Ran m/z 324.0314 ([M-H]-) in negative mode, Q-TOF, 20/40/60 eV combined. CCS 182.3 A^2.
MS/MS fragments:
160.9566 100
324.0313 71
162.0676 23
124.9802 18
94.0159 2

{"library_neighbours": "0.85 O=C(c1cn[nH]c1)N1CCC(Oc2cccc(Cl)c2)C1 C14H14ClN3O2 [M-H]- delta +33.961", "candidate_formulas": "C17H8FNO5 (+0.1 ppm), C14H13Cl2N3O2 (+0.6 ppm), C8H15Cl2F2N3O4 (-6.4 ppm); 90 CHNOPSFCl formulas within 10 ppm", "formula": "C14H13Cl2N3O2", "smiles": "O=C(c1cn[nH]c1)N1CCC(Oc2ccc(Cl)c(Cl)c2)C1"}
